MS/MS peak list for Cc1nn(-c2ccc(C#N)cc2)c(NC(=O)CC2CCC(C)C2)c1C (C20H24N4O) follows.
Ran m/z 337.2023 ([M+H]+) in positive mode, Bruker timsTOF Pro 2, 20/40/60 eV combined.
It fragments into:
strong (>30%): 213.114 [C12H13N4+] 337.203 [C20H25N4O+]
medium (5-30%): 145.076 155.061 157.064 172.087 [C10H10N3+]
weak (<5%): 81.069 [C6H9+] 95.061 [C5H7N2+] 97.101 [C7H13+] 102.034 [C7H4N+] 128.050 129.046 143.061 169.076 [C11H9N2+] 171.082 196.087 [C12H10N3+]
